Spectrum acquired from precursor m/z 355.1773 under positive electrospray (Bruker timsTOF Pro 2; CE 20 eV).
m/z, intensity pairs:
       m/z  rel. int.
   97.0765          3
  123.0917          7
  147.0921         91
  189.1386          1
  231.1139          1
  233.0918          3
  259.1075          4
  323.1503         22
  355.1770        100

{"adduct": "[M+H]+", "neutral_mass": "354.1692", "formula": "C19H22N4O3", "precursor_ion": "C19H23N4O3+", "smiles": "COC1CC(c2nc(C)c(C)[nH]2)N(C(=O)COc2ccc(C#N)cc2)C1"}
